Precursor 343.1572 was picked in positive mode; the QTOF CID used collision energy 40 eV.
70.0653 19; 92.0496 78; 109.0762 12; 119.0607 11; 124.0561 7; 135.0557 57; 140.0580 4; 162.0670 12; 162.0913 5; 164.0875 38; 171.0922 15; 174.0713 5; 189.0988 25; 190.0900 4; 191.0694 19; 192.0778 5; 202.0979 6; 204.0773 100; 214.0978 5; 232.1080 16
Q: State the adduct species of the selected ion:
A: [M+H]+
Q: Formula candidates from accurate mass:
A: C18H19FN4O2 (+2.1 ppm), C17H24ClFN2O2 (-3.2 ppm), C18H24F2O2S (+10.0 ppm); 57 CHNOPSFCl formulas within 10 ppm
Q: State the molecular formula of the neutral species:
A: C18H19FN4O2
Q: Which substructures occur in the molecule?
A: lactam; urea; benzene ring; pyridine; aryl fluoride
Q: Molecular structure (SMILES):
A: O=C(NCc1ccccn1)NC1CCCN(c2cccc(F)c2)C1=O
